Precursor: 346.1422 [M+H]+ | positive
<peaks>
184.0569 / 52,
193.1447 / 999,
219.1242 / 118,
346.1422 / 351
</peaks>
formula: C17H20ClN5O
smiles: Cc1cc(N2CCCC2)nc(CNC(=O)Nc2ccccc2Cl)n1
instrument: Orbitrap ID-X
collision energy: NCE 20%
